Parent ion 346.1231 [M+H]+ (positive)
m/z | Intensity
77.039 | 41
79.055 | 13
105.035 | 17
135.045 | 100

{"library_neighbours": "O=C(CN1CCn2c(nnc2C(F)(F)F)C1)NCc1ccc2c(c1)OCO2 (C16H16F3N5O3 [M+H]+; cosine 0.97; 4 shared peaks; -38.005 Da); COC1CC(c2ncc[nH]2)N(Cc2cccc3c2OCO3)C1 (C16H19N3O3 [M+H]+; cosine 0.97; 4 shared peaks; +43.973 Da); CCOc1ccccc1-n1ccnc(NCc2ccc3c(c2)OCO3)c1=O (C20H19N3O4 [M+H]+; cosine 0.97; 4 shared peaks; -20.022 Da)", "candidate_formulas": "C15H13F2N7O (+2.5 ppm), C17H19N3O3S (+3.2 ppm), C11H19ClF3N5O2 (-6.1 ppm), C10H22ClFN5O3P (+7.4 ppm), C17H16FN3O4 (+9.7 ppm); 70 CHNOPSFCl formulas within 10 ppm", "formula": "C17H19N3O3S", "precursor_ion": "C17H20N3O3S+", "fragments": "135.045 C8H7O2+; 105.035 C7H5O+; 79.055 C6H7+; 77.039 C6H5+", "diagnostic_ions": "135.045 = methylenedioxybenzyl or methoxybenzoyl, 77.039 = phenyl", "smiles": "Cc1nc(C(=O)N2CCN(Cc3ccc4c(c3)OCO4)CC2)cs1", "name": "1-[(1,3-dioxaindan-5-yl)methyl]-4-(2-methyl-1,3-thiazole-4-carbonyl)piperazine", "instrument": "Bruker timsTOF Pro 2", "collision_energy": "60 eV", "ccs": "186.1"}
